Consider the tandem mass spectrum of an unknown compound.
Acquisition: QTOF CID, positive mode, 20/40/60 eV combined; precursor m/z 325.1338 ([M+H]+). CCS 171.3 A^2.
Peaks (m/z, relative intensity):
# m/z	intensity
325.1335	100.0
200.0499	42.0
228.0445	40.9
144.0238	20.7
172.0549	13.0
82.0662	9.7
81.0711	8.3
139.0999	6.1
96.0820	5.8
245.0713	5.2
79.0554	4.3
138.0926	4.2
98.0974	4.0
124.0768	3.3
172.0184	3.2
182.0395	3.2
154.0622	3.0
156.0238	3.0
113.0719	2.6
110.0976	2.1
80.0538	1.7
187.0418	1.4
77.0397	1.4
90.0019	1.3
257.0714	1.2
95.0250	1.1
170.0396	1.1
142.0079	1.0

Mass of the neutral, [M+H]+ basis: 325.1338 - 1.0073 = 324.1265 Da
Filtering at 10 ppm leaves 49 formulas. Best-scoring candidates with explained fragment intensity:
C14H20N4O3S +2.8 ppm, 100%
C11H18F2N4O5 +6.2 ppm, 99%
C16H21ClN2O3 +7.6 ppm, 98%
Fragment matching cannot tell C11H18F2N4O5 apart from C14H20N4O3S; the correct formula is C14H20N4O3S (+2.8 ppm, RDBE 7).
Annotated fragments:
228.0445 C8H10N3O3S+, loss of C6H11N
200.0499 C7H10N3O2S+, loss of C7H11NO
172.0549 C6H10N3OS+, loss of C8H11NO2
144.0238 C4H6N3OS+, loss of C10H15NO2
96.0820 C6H10N+, loss of C8H11N3O3S
82.0662 C5H8N+, loss of C9H13N3O3S
81.0711 C6H9+, loss of C8H12N4O3S
Suggested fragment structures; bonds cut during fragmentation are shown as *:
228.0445 *C(=O)COc1nsnc1N1CCOCC1
200.0499 *COc1nsnc1N1CCOCC1
172.0549 *c1nsnc1N1CCOCC1
96.0820 *N1CCC2CC2C1
Everything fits O=C(COc1nsnc1N1CCOCC1)N1CCC2CC2C1, a C14H20N4O3S molecule.
